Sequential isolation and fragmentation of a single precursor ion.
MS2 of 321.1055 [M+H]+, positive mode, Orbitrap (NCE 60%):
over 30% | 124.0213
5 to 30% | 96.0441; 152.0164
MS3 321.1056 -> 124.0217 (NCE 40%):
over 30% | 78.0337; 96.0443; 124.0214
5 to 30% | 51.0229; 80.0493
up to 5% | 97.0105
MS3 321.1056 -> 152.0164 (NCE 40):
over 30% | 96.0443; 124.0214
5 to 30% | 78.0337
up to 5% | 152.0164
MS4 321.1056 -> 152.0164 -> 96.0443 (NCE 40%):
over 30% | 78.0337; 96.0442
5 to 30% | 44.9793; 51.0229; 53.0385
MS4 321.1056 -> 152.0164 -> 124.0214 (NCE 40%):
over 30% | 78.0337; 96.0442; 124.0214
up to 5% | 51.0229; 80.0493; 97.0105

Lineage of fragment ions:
C19H17N2OS+ -(C13H11NO)-> C6H6NS+
C19H17N2OS+ -(C12H11N)-> C7H6NOS+ -(C2S)-> C5H6NO+
C19H17N2OS+ -(C12H11N)-> C7H6NOS+ -(CO)-> C6H6NS+
Empirical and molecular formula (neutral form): C19H16N2OS. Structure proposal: O=C(CSc1ccccn1)N(c1ccccc1)c1ccccc1.
